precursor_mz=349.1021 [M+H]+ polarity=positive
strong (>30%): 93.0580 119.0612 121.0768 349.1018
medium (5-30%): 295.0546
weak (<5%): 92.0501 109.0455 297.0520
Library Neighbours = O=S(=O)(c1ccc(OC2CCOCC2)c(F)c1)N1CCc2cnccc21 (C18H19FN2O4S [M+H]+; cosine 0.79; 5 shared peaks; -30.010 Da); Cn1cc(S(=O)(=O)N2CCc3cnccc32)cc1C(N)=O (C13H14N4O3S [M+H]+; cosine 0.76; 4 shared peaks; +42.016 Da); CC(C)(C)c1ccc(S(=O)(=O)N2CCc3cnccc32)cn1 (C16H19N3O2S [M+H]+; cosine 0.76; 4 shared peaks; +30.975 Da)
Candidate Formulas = C10H17N6O6P (+0.3 ppm), C15H11F3N6O (+0.5 ppm), C17H17FN2O3S (+1.2 ppm), C17H20N2O2S2 (-5.2 ppm), C13H26Cl2O4S (+5.6 ppm); 110 CHNOPSFCl formulas within 10 ppm
Formula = C17H17FN2O3S
Groups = sulfonamide, benzene ring, pyridine, aryl fluoride
Smiles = O=S(=O)(c1cc(F)ccc1OCC1CC1)N1CCc2cnccc21
Instrument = Bruker timsTOF Pro 2
Collision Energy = 20/40/60 eV combined
Ccs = 176.3
